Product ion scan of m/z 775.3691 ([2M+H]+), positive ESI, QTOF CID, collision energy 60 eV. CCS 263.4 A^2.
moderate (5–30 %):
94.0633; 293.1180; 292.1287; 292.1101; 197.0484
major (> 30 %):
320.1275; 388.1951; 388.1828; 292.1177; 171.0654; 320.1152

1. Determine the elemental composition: C21H21N7O
2. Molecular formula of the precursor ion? C42H43N14O2+
3. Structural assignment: c1cnc2cc(-c3noc(C4CCc5nnn(C6CCCC6)c5C4)n3)ccc2n1
4. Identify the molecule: 6-[5-(1-cyclopentyl-4,5,6,7-tetrahydro-1H-1,2,3-benzotriazol-6-yl)-1,2,4-oxadiazol-3-yl]quinoxaline
